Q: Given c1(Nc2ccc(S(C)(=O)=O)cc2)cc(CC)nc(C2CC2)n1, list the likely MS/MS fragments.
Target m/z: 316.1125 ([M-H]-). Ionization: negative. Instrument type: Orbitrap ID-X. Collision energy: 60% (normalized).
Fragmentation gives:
peakList = {120.057: (0.03, "C6H6N3-"), 208.087: (0.02, "C13H10N3-"), 236.120: (0.05, "C15H14N3-"), 237.127: (1.00, "C15H15N3-"), 240.114: 0.17, 253.123: 0.09, 268.111: 0.03}
